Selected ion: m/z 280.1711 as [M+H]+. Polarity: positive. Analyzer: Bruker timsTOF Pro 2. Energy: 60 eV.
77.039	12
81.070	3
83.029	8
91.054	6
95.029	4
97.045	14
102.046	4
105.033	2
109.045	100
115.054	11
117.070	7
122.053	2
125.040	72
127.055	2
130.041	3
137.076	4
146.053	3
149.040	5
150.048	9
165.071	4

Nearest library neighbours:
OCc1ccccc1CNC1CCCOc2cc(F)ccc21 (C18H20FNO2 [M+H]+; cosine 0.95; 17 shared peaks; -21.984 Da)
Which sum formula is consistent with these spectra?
C16H22FNO2
State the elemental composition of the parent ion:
C16H23FNO2+
The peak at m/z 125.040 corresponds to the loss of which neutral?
C9H17NO
Substructure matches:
alcohol; secondary amine; benzene ring; aryl fluoride
What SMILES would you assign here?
OC1CCCC1CNC1CCCOc2cc(F)ccc21
